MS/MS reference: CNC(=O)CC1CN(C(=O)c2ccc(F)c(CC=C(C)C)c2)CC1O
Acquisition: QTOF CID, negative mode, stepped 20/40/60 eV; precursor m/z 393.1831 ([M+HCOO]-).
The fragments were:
+, 0-5%: m/z 206.099
++, 5-30%: m/z 163.092, 248.108, 272.146, 329.167
+++, 30-100%: m/z 347.178
Ion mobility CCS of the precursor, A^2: 196.7
